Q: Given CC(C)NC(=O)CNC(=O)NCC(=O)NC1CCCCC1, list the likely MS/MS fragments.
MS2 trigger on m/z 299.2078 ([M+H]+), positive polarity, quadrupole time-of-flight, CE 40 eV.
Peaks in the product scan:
MINOR, 0-5% at m/z 113.036 [C4H5N2O2+].
INTERMEDIATE, 5-30% at m/z 83.087 [C6H11+]	117.103 [C5H13N2O+]	75.057 [C2H7N2O+].
DOMINANT, 30-100% at m/z 101.036 [C3H5N2O2+]	143.082 [C6H11N2O2+]	183.113 [C9H15N2O2+]	100.113 [C6H14N+]	157.135 [C8H17N2O+].
